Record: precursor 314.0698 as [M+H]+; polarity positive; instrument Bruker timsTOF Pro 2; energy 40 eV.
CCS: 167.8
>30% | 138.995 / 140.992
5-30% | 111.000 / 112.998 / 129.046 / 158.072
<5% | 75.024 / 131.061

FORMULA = C16H12ClN3O2
PRECURSOR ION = C16H13ClN3O2+
FRAGMENTS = 158.072 C9H8N3+; 138.995 C7H4ClO+; 111.000 C6H4Cl+
SMILES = c1cccc(Cl)c1C(=O)OCc1nc(N)c2ccccc2n1
